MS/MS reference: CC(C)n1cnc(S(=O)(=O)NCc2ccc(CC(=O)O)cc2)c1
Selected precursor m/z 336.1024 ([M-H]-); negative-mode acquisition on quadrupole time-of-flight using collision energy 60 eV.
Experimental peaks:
mz_values: [77.967,81.032,81.035,108.069,109.076,113.071,146.003,188.046,188.049,188.052,188.054]
intensity_values: [61,9,6,6,3,3,100,4,3,4,5]
ion: ["NO2S-",null,null,null,"C6H9N2-",null,"C3H4N3O2S-",null,"C6H10N3O2S-",null,null]
CCS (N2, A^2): 170.4
